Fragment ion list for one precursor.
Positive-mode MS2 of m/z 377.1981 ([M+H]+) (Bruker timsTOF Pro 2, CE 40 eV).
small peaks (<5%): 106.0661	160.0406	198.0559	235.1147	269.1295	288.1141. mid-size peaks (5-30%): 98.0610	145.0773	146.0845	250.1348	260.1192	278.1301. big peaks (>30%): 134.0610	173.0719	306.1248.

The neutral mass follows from [M+H]+ as 377.1981 - 1.0073 = 376.1908 Da.
Formula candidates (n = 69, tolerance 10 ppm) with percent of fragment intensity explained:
C20H29N2O3P -2.0 ppm, 99%
C22H24N4O2 +2.4 ppm, 100%
C21H29ClN2O2 -2.5 ppm, 98%
Final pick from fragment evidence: C22H24N4O2, at +2.4 ppm, RDBE 13.
Major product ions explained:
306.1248 C18H16N3O2+, loss of pyrrolidine (C4H9N)
278.1301 C17H16N3O+, loss of C5H9NO
250.1348 C16H16N3+, loss of C6H9NO2
173.0719 C10H9N2O+, loss of C12H16N2O
146.0845 C9H10N2+, loss of C13H15N2O2
145.0773 C9H9N2+, loss of C13H16N2O2
134.0610 C8H8NO+, loss of C14H17N3O
Parts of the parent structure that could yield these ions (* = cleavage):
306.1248 *C(=O)c1ccc(NCc2cc(=O)n3cccc(C)c3n2)c(C)c1
278.1301 *c1ccc(NCc2cc(=O)n3cccc(C)c3n2)c(C)c1
173.0719 *Cc1cc(=O)n2cccc(C)c2n1
134.0610 *Nc1ccc(C(*)=O)cc1C
Which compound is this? 9-methyl-2-({[2-methyl-4-(pyrrolidine-1-carbonyl)phenyl]amino}methyl)-4H-pyrido[1,2-a]pyrimidin-4-one, C22H24N4O2, SMILES Cc1cc(C(=O)N2CCCC2)ccc1NCc1cc(=O)n2cccc(C)c2n1.
